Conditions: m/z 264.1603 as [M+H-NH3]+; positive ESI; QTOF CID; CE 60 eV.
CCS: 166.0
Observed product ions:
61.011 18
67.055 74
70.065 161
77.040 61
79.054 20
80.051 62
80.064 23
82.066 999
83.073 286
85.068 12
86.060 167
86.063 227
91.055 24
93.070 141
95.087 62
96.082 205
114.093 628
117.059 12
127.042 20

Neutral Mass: 280.1787
Precursor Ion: C15H22NO3+
Fragments: 114.093 C6H12NO+, 96.082 C6H10N+, 93.070 C7H9+, 86.060 C4H8NO+, 83.073 C5H9N+, 82.066 C5H8N+, 70.065 C4H8N+, 67.055 C5H7+
Diagnostic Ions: 70.065 = pyrrolinium (proline/pyrrolidine immonium)
Formula: C15H24N2O3
Rdbe: 5
Groups: amide; methoxy; pyrrolidine
Smiles: COCC1(C(N)=O)CCCN1C(=O)CC1=CCCCC1
